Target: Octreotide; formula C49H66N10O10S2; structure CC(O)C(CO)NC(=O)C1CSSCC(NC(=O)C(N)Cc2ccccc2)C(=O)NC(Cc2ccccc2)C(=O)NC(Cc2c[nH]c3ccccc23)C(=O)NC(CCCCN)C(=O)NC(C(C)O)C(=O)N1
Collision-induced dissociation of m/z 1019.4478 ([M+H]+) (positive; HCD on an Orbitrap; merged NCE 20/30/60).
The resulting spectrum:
over 30% at m/z 84.0803, 120.0802 [C8H10N+], 129.1017, 159.0913 [C10H11N2+].
5 to 30% at m/z 88.0755 [C4H10NO+], 95.0486, 103.0536 [C8H7+], 130.0647 [C9H8N+], 132.0802 [C9H10N+], 157.0965, 170.0598, 258.1440, 298.1548, 306.1593, 315.1819, 334.1553.
